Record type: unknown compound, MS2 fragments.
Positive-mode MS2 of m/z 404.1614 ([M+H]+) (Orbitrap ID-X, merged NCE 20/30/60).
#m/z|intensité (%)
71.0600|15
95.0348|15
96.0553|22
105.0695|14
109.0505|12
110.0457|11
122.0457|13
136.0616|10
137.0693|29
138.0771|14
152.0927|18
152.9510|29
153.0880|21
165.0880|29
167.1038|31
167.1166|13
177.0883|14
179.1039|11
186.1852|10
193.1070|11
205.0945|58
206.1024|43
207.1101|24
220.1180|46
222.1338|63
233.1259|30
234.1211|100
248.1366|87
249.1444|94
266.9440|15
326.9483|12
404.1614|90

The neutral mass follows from [M+H]+ as 404.1614 - 1.0073 = 403.1541 Da.
How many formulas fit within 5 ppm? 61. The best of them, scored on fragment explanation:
C16H21N9O2S +0.6 ppm, 93%
C16H18F5N7 -0.6 ppm, 93%
C15H23ClFN7O3 +1.6 ppm, 94%
C11H24F3N9S2 -1.7 ppm, 93%
C14H23FN7O4P +2.0 ppm, 94%
Tie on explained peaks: C16H21N9O2S vs C15H23ClFN7O3. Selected C16H21N9O2S at +0.6 ppm, RDBE 11.
Fragment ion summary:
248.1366 C9H14N9+, loss of C7H8O2S
234.1211 C8H12N9+, loss of C8H10O2S
233.1259 C9H13N8+, loss of C7H9NO2S
207.1101 C7H11N8+, loss of C9H11NO2S
205.0945 C7H9N8+, loss of C9H13NO2S
The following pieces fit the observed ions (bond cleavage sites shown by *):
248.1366 *N(c1nc(N(C)C)nc(N(C)C)n1)n1cnnc1
The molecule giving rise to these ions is Cc1ccc(S(=O)(=O)N(c2nc(N(C)C)nc(N(C)C)n2)n2cnnc2)cc1 (C16H21N9O2S).
